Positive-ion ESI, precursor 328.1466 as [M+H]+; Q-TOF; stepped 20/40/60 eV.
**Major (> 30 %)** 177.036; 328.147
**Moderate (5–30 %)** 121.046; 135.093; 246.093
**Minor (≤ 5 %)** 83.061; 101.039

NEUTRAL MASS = 327.1383
PRECURSOR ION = C18H19FN3O2+
FORMULA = C18H18FN3O2
RDBE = 11
SMILES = Cc1ccc(F)c2oc(C(=O)N3CCCC3c3ccnn3C)cc12
